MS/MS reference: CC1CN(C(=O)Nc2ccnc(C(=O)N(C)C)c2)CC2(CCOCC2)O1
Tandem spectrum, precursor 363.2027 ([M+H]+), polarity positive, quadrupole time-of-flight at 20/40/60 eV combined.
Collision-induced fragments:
192.077: 100 = C9H10N3O2+
363.203: 71 = C18H27N4O4+
119.024: 68 = C6H3N2O+
147.019: 23 = C7H3N2O2+
172.134: 9 = C9H18NO2+
137.035: 4
91.030: 3 = C5H3N2+
84.045: 2 = C4H6NO+
97.065: 2 = C6H9O+
167.082: 2 = C8H11N2O2+
